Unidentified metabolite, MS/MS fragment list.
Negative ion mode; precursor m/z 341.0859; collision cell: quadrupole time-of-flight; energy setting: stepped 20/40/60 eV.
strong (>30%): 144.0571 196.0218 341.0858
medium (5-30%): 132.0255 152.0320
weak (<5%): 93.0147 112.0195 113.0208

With [M-H]- as the ion type, we get M = 341.0859 + 1.0073 = 342.0932.
formula_candidates=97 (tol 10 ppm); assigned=C17H12F2N4O2; error=+1.0 ppm; rdbe=13
How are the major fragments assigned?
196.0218 C9H4F2NO2-, loss of C8H7N3
152.0320 C8H4F2N-, loss of C9H7N3O2
144.0571 C8H6N3-, loss of C9H5F2NO2
132.0255 C8H3FN-, loss of C9H8FN3O2
113.0208 C6H3F2-, loss of C11H8N4O2
Fragments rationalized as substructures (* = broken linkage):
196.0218 *C(=O)CNC(=O)c1cc(F)cc(F)c1
144.0571 *Nc1ccc2nccnc2c1
113.0208 *c1cc(F)cc(F)c1
The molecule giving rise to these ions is O=C(CNC(=O)c1cc(F)cc(F)c1)Nc1ccc2nccnc2c1 (C17H12F2N4O2).
